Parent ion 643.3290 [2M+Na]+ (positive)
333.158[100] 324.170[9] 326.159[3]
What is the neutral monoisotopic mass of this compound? 310.1693. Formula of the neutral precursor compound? C16H23FN2O3. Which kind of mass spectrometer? Bruker timsTOF Pro 2. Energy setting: 20/40/60 eV combined. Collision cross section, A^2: 241.5.
